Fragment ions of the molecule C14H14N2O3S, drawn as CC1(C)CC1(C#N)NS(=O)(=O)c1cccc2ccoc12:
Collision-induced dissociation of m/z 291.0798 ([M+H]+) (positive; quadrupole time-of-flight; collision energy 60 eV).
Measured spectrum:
133.0324	2	C5H9O2S+
132.0526	2
117.0351	17	C8H5O+
109.0751	8	C6H9N2+
95.0603	3	C5H7N2+
92.0505	5	C6H6N+
89.0392	100	C7H5+
83.0734	2	C5H9N+
82.0669	3
65.0390	6	C5H5+
63.0245	6	C5H3+
Collision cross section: 163.6
